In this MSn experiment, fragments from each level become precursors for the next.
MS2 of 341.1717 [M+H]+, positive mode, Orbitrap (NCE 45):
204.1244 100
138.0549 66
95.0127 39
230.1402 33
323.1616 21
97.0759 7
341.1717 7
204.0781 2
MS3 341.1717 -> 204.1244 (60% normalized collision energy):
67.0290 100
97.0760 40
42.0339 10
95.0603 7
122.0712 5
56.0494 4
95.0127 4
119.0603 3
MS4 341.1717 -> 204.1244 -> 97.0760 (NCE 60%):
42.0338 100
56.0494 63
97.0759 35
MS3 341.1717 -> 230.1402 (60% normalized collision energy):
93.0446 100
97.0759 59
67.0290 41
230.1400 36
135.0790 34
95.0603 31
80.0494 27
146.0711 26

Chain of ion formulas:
C17H21N6O2+ -(C7H7NO2)-> C10H14N5+ -(C5H5N3)-> C5H9N2+
C17H21N6O2+ -(C5H5NO2)-> C12H16N5+
{"formula": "C17H20N6O2", "smiles": "Cc1cc(C)n(-c2cc(NCCNC(=O)c3ccco3)nc(C)n2)n1"}
